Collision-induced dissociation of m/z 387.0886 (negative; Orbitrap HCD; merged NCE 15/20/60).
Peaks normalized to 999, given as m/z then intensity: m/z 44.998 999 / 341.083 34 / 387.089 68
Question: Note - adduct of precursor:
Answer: [M+HCOO]-
Question: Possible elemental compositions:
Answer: C16H20Cl2N2O2 (+0.6 ppm), C14H19ClN4O2S (-3.9 ppm), C20H16F2OS (+4.1 ppm); 50 CHNOPSFCl formulas within 5 ppm
Question: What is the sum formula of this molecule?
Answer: C16H20Cl2N2O2
Question: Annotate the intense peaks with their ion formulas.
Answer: 341.083 C16H19Cl2N2O2-
Question: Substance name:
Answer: 1-[(2R,3R)-2-methyloxolan-3-yl]-3-[(1r,3r)-3-(3,4-dichlorophenyl)cyclobutyl]urea
Question: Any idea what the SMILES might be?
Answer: C1COC(C)C1NC(=O)NC1CC(c2ccc(Cl)c(Cl)c2)C1
